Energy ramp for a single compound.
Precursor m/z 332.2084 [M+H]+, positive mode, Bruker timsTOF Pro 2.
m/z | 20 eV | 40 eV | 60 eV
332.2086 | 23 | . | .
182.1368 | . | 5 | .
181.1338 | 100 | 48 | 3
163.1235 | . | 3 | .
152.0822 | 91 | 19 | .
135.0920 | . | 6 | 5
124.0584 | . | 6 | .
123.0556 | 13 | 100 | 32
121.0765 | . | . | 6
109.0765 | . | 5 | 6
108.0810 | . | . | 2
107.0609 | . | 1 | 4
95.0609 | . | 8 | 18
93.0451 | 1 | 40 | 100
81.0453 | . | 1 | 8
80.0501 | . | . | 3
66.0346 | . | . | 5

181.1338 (C10H17N2O+) dominates at low energy and 93.0451 (C5H5N2+) at high energy.
1. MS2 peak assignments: 181.1338 C10H17N2O+, 152.0822 C7H10N3O+, 123.0556 C6H7N2O+, 95.0609 C5H7N2+, 93.0451 C5H5N2+
2. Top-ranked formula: C17H25N5O2
3. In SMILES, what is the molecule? CCn1nccc1C1OCCCC1CNCc1nccnc1OC
